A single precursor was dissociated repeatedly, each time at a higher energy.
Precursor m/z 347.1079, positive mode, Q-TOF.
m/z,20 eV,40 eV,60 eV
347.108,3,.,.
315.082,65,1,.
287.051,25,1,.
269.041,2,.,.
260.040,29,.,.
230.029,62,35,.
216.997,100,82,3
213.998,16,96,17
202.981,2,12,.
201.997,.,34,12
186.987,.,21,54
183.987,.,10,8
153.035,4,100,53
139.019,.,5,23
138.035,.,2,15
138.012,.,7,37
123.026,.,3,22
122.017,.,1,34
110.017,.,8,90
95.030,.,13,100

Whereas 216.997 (C8H6FO4S+) is the most intense fragment under gentle conditions, 95.030 (C6H4F+) prevails under harsh ones.
Precursor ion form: [M+H]+. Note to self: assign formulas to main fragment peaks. 315.082 C13H16FN2O4S+, 287.051 C11H12FN2O4S+, 260.040 C10H11FNO4S+, 230.029 C9H9FNO3S+, 216.997 C8H6FO4S+, 213.998 C8H5FNO3S+, 202.981 C7H4FO4S+, 201.997 C7H5FNO3S+. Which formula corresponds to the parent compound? C14H19FN2O5S. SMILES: CCNC(=O)CN(CC)S(=O)(=O)c1cc(F)ccc1C(=O)OC.
